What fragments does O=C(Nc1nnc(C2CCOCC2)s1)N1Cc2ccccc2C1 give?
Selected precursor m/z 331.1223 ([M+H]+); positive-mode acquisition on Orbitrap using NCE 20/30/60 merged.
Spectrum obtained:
(212.0486 100) C8H10N3O2S+; (146.0598 77) C9H8NO+; (120.0805 63) C8H10N+; (331.1224 58) C16H19N4O2S+; (91.0542 27) C7H7+; (194.0383 26) C8H8N3OS+; (118.0651 25) C8H8N+; (119.0491 24)
